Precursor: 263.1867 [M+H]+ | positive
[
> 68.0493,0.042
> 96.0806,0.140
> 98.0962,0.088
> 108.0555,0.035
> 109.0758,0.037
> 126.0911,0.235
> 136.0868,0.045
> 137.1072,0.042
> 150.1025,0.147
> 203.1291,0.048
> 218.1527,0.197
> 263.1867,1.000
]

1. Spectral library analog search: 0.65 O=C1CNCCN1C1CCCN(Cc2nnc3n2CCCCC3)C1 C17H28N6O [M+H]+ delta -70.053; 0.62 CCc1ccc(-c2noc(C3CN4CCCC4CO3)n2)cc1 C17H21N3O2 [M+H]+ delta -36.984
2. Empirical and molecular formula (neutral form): C14H22N4O
3. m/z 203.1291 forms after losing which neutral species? C3H8O
4. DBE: 6
5. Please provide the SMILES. CC1CN(C2COC2)CC(C)N1c1ccc(N)nc1
6. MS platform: Orbitrap ID-X, MSn scans merged into one pseudo-MS2
7. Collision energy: stepped or merged NCE 20/40/45/60
